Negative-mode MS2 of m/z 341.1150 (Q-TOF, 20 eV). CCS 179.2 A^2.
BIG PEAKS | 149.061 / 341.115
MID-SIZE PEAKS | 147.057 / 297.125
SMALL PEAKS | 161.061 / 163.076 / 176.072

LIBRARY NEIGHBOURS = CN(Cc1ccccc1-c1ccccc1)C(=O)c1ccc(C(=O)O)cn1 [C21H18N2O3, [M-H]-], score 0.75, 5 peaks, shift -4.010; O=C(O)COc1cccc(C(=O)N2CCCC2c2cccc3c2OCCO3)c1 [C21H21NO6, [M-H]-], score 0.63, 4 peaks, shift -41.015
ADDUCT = [M-H]-
CANDIDATE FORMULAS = C9H20FN6O5P (+1.7 ppm), C18H18N2O5 (+2.1 ppm), C21H17F3O (-2.6 ppm), C17H23ClO5 (-3.3 ppm), C12H27N2O3PS2 (+6.4 ppm); 76 CHNOPSFCl formulas within 10 ppm
FORMULA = C18H18N2O5
FRAGMENTS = 297.125 C17H17N2O3-, 149.061 C9H9O2-, 147.057 C8H7N2O-
SMILES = CC(C)(CNC(=O)c1cccc(C(=O)O)n1)c1ccc2c(c1)OCO2
